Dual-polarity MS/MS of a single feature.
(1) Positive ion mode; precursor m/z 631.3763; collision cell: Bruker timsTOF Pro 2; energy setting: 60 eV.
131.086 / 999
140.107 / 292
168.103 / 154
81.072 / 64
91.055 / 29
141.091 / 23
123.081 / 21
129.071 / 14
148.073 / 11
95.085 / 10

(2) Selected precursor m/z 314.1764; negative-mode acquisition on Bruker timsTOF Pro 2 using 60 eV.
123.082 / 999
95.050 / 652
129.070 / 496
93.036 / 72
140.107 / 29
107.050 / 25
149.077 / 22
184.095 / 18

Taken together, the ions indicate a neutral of 315.1845 from 631.3763 as [2M+H]+, 315.1837 from 314.1764 as [M-H]-.
Give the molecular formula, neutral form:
C19H25NO3
MS2 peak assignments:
from the [2M+H]+ precursor, 168.103 C9H14NO2+; 140.107 C8H14NO+; 131.086 C10H11+; 81.072 C6H9+
Best-matching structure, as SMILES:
Cc1ccc2c(c1)C(NC(=O)CC1CCC(C(=O)O)CC1)CC2
